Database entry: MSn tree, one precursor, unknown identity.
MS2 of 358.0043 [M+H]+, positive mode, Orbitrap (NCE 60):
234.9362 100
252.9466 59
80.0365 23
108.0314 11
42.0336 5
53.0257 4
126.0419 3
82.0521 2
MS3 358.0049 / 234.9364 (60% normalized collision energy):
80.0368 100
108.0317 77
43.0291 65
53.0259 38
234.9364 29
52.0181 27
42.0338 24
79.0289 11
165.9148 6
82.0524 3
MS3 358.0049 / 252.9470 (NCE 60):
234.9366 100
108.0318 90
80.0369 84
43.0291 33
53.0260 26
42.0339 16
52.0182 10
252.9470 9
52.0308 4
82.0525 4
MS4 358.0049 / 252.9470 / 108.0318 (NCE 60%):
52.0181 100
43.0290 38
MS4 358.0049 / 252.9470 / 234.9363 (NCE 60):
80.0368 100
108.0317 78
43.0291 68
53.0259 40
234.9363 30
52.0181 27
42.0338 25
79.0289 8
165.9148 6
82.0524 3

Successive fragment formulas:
C12H13IN3O2+, minus C7H9NO gives C5H4IN2O+
- Formula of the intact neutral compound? C12H12IN3O2
- Elucidated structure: n1(C)cc(I)c(C(=O)Nc2cccc(OC)c2)n1
